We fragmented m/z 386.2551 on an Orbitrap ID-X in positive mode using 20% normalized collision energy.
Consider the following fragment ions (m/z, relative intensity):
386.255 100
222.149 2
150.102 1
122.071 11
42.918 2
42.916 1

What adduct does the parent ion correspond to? [M+H]+. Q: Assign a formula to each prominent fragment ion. 122.071 C6H8N3+. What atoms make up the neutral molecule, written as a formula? C21H31N5O2. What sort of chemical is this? Organoheterocyclic compounds > Diazinanes > Piperazines. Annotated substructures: imide; tertiary amine; piperazine; pyrimidine. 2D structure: O=C1CC2(CCCC2)CC(=O)N1CCCCN1CCN(c2ncccn2)CC1. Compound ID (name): buspirone.
